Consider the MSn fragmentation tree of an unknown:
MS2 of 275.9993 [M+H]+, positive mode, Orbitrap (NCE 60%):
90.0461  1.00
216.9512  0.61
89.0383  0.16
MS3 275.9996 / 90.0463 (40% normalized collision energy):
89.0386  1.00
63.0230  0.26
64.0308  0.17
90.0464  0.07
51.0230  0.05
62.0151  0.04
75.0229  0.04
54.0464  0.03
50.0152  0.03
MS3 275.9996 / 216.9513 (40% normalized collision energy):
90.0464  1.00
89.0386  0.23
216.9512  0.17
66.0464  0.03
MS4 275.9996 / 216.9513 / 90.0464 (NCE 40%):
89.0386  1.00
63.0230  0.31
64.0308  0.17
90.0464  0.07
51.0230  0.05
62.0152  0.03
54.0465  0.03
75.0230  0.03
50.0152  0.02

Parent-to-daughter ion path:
C8H11IN3+, minus CH5IN3 gives C7H6+
C8H11IN3+, minus CH5N3 gives C7H6I+, minus I gives C7H6+
1. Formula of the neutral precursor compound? C8H10IN3
2. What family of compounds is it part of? Benzene and substituted derivatives / Halobenzenes
3. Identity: Iobenguane
4. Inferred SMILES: NC(N)=NCc1cccc(I)c1
